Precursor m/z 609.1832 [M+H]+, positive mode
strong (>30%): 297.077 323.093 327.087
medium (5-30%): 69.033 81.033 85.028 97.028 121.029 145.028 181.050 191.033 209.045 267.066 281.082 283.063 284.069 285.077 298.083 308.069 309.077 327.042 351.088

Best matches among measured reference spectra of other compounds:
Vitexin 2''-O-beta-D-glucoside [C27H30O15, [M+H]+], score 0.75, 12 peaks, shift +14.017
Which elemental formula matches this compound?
C28H32O15
What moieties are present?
phenol, alcohol, methoxy, glycoside, benzene ring
Structure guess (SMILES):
COc1cc2oc(-c3ccc(O)cc3)cc(=O)c2c(O)c1C1OC(CO)C(O)C(O)C1OC1OC(CO)C(O)C(O)C1O
Any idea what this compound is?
Spinosin
From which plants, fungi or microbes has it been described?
Ziziphus jujuba, Ziziphus spina-christi
MS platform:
Orbitrap ID-X
Energy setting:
NCE 60%
